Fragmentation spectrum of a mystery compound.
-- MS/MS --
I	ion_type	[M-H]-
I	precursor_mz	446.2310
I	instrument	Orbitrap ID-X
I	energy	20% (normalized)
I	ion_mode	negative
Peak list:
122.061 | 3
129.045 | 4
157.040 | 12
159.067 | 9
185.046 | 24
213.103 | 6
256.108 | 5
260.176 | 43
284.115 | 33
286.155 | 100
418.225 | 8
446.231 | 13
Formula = C24H29N7O2
Smiles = CCCC(NC(=O)Cc1ccc(-n2cnnn2)cc1)C(=O)Nc1cccc(N2CCCC2)c1
